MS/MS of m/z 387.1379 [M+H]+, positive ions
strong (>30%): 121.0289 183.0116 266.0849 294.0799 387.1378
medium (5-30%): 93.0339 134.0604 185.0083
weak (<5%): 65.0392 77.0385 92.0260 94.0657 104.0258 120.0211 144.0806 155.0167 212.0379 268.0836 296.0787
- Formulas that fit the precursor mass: C20H22N2O4S (+1.5 ppm), C12H20F6N2O5 (+7.7 ppm), C10H17F3N8O5 (+8.3 ppm), C17H32Cl2OS2 (+9.0 ppm), C15H25ClF6S (+9.5 ppm); 141 CHNOPSFCl formulas within 10 ppm
- Best-fit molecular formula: C20H22N2O4S
- Formula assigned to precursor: C20H23N2O4S+
- Which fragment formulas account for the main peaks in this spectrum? 294.0799 C14H16NO4S+; 266.0849 C13H16NO3S+; 212.0379 C9H10NO3S+; 183.0116 C8H7O3S+; 134.0604 C8H8NO+; 121.0289 C7H5O2+; 94.0657 C6H8N+; 93.0339 C6H5O+
- Structure, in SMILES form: CS(=O)(=O)c1ccc(C(=O)N2CCCC(C(=O)Nc3ccccc3)C2)cc1
- Which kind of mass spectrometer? Bruker timsTOF Pro 2
- Which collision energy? stepped 20/40/60 eV
- CCS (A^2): 199.2
